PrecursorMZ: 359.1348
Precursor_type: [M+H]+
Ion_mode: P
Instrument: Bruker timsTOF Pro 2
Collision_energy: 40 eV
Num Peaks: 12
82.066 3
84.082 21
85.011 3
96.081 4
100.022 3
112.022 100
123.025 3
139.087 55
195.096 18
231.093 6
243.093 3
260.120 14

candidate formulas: C13H23FO10 (0.0 ppm), C18H19FN4OS (+3.2 ppm), C14H25ClF2N2O2S (-5.1 ppm), C10H23N4O8P (+6.1 ppm), C15H15FN8O2 (-7.5 ppm); 90 CHNOPSFCl formulas within 10 ppm
formula: C18H19FN4OS
groups: tertiary amine; benzene ring; piperidine; thiazole; aryl fluoride
smiles: s1cnc(C)c1CN1CCCCC1c1nnc(-c2ccccc2F)o1
